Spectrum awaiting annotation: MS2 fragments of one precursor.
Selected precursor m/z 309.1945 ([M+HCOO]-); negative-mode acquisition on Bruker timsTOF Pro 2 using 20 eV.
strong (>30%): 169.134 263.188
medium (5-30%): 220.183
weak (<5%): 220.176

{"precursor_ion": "C15H25N4O3-", "neutral_losses": "CH2O2 (formic acid from the adduct) to 263.188", "formula": "C14H24N4O", "rdbe": "5", "smiles": "Cc1n[nH]cc1CNC(=O)NCC1CCC(C)CC1"}
